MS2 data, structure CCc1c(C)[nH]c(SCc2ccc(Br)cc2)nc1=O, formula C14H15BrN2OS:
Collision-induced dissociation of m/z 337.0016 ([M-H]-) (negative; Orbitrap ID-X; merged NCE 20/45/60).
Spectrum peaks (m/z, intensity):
strong (>30%): 336.9992 78.9180 57.9750 167.0270
medium (5-30%): 303.0116 41.9979 137.0708 168.0348
